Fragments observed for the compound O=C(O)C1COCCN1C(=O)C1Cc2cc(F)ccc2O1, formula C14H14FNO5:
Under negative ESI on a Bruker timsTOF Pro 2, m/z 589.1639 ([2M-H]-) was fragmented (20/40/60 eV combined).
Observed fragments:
> 30 %: 181.0305; 294.0780 | 5–30 %: 86.0607; 137.0404; 163.0200; 250.0883 | ≤ 5 %: 130.0510; 170.0458
Ion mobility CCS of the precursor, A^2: 228.9
